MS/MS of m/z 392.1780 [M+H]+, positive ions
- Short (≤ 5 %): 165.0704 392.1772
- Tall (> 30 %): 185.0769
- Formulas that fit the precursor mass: C23H22FN3O2 (+2.9 ppm), C14H25F4N3O5 (-5.9 ppm), C15H21F4N7O (-9.3 ppm); 98 CHNOPSFCl formulas within 10 ppm
- Anyone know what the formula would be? C23H22FN3O2
- Product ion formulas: 185.0769 C13H10F+
- Which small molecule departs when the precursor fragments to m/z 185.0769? C10H13N3O2
- From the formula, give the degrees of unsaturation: 14
- Give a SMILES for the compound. O=C(NC(c1ccccc1)c1ccc(F)cc1)c1cc(N2CCOCC2)ccn1
- Instrument: Bruker timsTOF Pro 2
- Which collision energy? 20 eV
- Collision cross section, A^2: 202.9
